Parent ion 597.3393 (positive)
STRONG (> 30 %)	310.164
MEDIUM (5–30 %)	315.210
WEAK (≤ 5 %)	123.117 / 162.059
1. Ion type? [2M+Na]+
2. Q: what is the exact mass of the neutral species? 287.1746
3. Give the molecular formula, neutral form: C15H21N5O
4. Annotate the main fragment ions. 310.164 C15H21N5NaO+
5. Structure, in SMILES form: Cc1nc(C2CCCCN2C(=O)c2ccc(C)n2C)n[nH]1
6. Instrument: Bruker timsTOF Pro 2
7. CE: 60 eV
8. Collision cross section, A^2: 241.6
